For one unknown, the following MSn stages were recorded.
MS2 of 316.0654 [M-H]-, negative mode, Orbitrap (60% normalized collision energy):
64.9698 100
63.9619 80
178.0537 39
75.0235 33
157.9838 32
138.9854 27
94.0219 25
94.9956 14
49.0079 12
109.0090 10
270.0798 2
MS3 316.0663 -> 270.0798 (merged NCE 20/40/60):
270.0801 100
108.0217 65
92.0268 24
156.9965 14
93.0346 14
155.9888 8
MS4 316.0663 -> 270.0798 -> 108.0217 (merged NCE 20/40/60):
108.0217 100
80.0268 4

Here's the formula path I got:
C13H15FNO5S- -(CH2S)-> C12H13FNO5-
{"formula": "C13H16FNO5S", "smiles": "COC1CCN(S(=O)(=O)c2ccc(C(=O)O)cc2F)CC1"}
